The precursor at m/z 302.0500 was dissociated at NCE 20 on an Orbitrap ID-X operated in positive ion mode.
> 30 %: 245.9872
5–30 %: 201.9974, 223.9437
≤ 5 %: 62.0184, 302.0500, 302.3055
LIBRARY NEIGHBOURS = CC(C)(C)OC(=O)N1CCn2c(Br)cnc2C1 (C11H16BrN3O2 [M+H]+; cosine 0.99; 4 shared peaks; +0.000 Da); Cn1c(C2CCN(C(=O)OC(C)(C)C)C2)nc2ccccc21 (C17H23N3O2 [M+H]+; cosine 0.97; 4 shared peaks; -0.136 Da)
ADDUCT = [M+H]+
NEUTRAL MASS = 301.0426
FORMULA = C11H16BrN3O2
PRECURSOR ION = C11H17BrN3O2+
RDBE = 5
SMILES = CC(C)(C)OC(=O)N1CCn2cnc(Br)c2C1
